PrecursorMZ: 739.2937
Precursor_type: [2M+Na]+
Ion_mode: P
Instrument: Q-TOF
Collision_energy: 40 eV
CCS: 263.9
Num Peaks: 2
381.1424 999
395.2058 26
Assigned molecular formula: C19H22N2O5.
